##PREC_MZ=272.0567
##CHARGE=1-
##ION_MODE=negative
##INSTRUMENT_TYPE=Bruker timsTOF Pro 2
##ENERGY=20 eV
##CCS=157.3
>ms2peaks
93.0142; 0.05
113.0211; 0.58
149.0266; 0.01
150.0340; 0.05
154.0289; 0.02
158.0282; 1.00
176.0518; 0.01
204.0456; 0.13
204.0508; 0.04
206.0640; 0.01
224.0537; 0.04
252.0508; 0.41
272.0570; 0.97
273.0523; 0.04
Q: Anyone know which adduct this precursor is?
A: [M-H]-
Q: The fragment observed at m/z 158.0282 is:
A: C6H8NO2S-
Q: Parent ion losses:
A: FH (hydrogen fluoride) to 252.0508
Q: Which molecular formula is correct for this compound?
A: C12H13F2NO2S
Q: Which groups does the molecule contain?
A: amide; alcohol; thioether; benzene ring; aryl fluoride
Q: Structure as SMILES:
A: O=C(NCC1(O)CCSC1)c1cccc(F)c1F
Q: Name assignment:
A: 2,3-difluoro-N-[(3-hydroxythiolan-3-yl)methyl]benzamide
